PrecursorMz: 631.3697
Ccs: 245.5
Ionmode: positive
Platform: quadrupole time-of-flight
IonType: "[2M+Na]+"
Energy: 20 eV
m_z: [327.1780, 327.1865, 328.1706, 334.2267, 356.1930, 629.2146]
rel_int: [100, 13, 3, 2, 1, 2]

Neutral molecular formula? C16H24N4O2
